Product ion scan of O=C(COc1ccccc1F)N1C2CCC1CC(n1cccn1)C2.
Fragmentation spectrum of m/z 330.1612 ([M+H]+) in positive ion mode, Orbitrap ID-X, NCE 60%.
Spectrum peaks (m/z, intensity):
68.0492(22)  81.0570(19)  93.0696(15)  97.0445(50)  110.0962(100)  122.0962(37)  123.1040(16)  125.0395(86)
